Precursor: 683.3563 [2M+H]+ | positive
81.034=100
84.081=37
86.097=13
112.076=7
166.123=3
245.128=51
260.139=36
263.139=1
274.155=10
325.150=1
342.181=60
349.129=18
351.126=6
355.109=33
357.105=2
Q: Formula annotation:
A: C19H23N3O3
Q: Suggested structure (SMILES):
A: CC1CCN(C(=O)NCc2cccc(C(=O)NCc3ccco3)c2)C1
Q: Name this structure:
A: N-[(3-{[(furan-2-yl)methyl]carbamoyl}phenyl)methyl]-3-methylpyrrolidine-1-carboxamide
Q: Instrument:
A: Bruker timsTOF Pro 2
Q: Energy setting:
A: 40 eV
Q: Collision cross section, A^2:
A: 247.7
